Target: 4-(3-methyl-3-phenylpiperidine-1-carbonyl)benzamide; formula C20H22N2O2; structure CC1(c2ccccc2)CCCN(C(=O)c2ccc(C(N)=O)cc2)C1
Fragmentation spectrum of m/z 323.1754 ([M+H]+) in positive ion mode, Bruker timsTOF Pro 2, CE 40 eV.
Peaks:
148.040/100,120.045/12,117.070/4,105.070/4,103.018/14,
91.054/15
CCS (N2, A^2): 180.7
